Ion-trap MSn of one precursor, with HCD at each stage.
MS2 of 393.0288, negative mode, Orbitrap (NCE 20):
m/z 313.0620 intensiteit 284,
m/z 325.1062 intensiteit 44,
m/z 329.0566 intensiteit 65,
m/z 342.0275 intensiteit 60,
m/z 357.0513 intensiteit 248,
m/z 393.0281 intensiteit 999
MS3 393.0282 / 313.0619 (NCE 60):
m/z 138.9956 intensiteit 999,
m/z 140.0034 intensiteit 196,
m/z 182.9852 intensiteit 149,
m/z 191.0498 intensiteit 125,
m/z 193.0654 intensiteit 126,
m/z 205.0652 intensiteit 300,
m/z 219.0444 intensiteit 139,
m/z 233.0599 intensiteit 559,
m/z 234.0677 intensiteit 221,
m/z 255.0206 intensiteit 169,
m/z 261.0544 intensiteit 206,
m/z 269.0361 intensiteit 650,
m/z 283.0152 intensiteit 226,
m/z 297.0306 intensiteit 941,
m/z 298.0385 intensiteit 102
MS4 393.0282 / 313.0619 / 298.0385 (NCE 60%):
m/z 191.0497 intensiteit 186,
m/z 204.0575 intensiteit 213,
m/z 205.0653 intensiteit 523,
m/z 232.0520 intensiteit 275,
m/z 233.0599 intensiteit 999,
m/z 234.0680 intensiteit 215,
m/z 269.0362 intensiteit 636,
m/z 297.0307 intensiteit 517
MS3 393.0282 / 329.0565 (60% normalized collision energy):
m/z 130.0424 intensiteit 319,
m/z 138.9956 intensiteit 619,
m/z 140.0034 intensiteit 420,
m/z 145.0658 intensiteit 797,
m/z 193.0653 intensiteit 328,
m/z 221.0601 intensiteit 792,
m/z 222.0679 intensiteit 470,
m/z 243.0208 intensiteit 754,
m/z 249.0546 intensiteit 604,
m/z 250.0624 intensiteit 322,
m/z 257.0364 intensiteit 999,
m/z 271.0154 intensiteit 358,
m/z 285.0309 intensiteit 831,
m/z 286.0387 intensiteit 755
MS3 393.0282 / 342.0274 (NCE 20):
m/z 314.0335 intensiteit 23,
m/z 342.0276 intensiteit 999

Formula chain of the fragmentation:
C19H15Cl2O5-, minus CHClO2 gives C18H14ClO3-, minus CH3 gives C17H11ClO3-
C19H15Cl2O5-, minus CHClO gives C18H14ClO4-
C19H15Cl2O5-, minus CH4Cl gives C18H11ClO5-
ADDUCT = [M-H]-
FORMULA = C19H16Cl2O5
SMILES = CC=C(C)c1c(Cl)c(O)c(C)c2c1Oc1cc(O)c(Cl)c(C)c1C(=O)O2
NAME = Ustin II
